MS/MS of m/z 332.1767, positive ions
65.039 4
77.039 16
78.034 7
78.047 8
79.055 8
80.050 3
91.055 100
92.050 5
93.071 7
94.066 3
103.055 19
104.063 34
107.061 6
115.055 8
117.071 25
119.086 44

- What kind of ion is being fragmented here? [M+H]+
- Formulas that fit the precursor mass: C8H20F3N9O2 (+0.7 ppm), C10H24ClF2N7O (-1.4 ppm), C11H22FN9S (-2.6 ppm), C21H21N3O (+2.9 ppm), C17H27ClFNO2 (-6.1 ppm); 34 CHNOPSFCl formulas within 10 ppm
- Chemical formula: C21H21N3O
- Notable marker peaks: 91.055 = benzyl/tropylium, 77.039 = phenyl
- Enter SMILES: CCc1ccc(CN(Cc2cccnc2)C(=O)c2ccccn2)cc1
- Which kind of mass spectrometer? Bruker timsTOF Pro 2
- Which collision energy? 60 eV
- Collision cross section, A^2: 181.4
